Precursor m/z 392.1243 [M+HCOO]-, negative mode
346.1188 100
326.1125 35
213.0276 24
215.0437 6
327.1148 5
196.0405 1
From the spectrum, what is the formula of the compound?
C15H17F4N3O2
Structure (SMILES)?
NC(=O)C1CCCN(C(=O)CNc2cc(C(F)(F)F)ccc2F)C1
Known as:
1-(2-{[2-fluoro-5-(trifluoromethyl)phenyl]amino}acetyl)piperidine-3-carboxamide
Which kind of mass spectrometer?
Bruker timsTOF Pro 2
CE:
20 eV
CCS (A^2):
181.8
